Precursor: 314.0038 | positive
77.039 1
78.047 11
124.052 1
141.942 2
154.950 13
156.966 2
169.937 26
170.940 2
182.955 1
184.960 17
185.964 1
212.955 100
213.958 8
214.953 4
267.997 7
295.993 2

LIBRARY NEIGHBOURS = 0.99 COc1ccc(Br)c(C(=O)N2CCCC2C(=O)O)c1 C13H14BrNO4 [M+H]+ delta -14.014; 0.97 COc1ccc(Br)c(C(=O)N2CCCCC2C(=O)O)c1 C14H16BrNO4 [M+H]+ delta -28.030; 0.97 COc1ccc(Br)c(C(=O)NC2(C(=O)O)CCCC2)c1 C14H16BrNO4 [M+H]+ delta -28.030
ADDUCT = [M+H]+
NEUTRAL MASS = 312.9950
FORMULA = C12H12BrNO4
FRAGMENTS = 267.997 C11H11BrNO2+, 212.955 C8H6BrO2+, 184.960 C7H6BrO+, 169.937 C6H3BrO+, 154.950 C6H4Br+, 78.047 C6H6+
GROUPS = carboxylic acid; amide; methoxy; benzene ring; aryl bromide
SMILES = COc1ccc(Br)c(C(=O)NC2(C(=O)O)CC2)c1
NAME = 1-(2-bromo-5-methoxybenzamido)cyclopropane-1-carboxylic acid
INSTRUMENT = Bruker timsTOF Pro 2
COLLISION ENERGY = 20/40/60 eV combined
CCS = 155.9
